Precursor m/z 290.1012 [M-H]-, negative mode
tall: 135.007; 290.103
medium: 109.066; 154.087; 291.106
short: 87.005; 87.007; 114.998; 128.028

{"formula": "C13H16F3NO3", "fragments": "154.087 C8H12NO2-, 135.007 C5H2F3O-, 109.066 C7H9O-", "smiles": "O=C(NCC1CCCCC1O)c1ccoc1C(F)(F)F", "instrument": "Bruker timsTOF Pro 2", "collision_energy": "20 eV", "ccs": "162.2"}
